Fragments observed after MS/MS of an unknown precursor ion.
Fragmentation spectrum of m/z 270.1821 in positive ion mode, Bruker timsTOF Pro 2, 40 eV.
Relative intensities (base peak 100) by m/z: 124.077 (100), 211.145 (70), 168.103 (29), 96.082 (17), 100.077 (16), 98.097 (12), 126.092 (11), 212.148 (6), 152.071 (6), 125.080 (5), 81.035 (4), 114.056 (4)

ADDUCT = [M+H]+
FORMULA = C13H23N3O3
GROUPS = amide; tertiary amine; piperidine; morpholine
SMILES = CNC(=O)CN1CCCC(C(=O)N2CCOCC2)C1
